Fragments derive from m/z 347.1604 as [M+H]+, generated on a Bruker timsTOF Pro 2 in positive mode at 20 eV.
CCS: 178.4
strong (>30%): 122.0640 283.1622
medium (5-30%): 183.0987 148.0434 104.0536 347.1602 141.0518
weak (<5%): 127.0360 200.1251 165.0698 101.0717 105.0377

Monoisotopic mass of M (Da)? 346.1527. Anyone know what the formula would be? C16H24F2N2O2S. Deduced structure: CC(CS(C)=O)NC(=O)NC(c1ccc(F)cc1F)C(C)(C)C. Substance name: 1-[1-(2,4-difluorophenyl)-2,2-dimethylpropyl]-3-(1-methanesulfinylpropan-2-yl)urea.
